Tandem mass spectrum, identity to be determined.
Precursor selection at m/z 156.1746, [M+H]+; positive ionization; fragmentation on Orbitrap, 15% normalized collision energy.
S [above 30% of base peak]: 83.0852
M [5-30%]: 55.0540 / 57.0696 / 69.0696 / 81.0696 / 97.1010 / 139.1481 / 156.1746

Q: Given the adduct [M+H]+, what is the neutral mass? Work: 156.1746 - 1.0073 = 155.1673 Da.
One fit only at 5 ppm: C10H21N (error -0.5 ppm, ring plus double bond equivalents 1).
Major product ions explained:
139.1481 C10H19+, loss of ammonia (H3N)
97.1010 C7H13+, loss of C3H9N
83.0852 C6H11+, loss of C4H11N
69.0696 C5H9+, loss of C5H13N
57.0696 C4H9+, loss of C6H13N; butyl cation
Substructures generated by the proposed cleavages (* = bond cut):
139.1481 *C1CC(C)CCC1C(C)C
97.1010 *C1CCC(C)CC1*
83.0852 *CCC(*)C(C)C
Structure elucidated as CC1CCC(C(C)C)C(N)C1; its formula is C10H21N.
